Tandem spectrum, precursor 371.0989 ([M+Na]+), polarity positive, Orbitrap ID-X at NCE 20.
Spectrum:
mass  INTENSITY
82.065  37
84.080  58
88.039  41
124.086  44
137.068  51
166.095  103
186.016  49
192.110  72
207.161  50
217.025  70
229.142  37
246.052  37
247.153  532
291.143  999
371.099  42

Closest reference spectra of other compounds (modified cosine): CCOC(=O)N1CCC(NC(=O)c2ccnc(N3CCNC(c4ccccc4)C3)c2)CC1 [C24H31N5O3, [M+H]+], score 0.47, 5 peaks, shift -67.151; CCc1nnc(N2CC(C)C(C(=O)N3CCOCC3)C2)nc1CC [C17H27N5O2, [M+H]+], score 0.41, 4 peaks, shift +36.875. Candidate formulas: C13H27ClFO3PS (+1.6 ppm), C12H20N4O6S (-1.9 ppm), C8H16F4N8OS (-2.0 ppm), C18H15F3N2O2 (+3.2 ppm), C11H18FN6O4P (-4.1 ppm); 53 CHNOPSFCl formulas within 5 ppm. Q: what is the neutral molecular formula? C12H20N4O6S. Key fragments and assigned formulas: 291.143 C12H20N4NaO3+, 247.153 C11H20N4NaO+, 217.025 C5H10N2NaO4S+, 207.161 C11H19N4+, 192.110 C8H15N3NaO+, 137.068 C5H10N2NaO+, 84.080 C5H10N+, 82.065 C5H8N+. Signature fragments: 84.080 = tetrahydropyridinium (piperidine type). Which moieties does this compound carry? amide; secondary amine; urea; piperidine. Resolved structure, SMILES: O=C(NC1CCNCC1)C1CCC2CN1C(=O)N2OS(=O)(=O)O. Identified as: Relebactam.
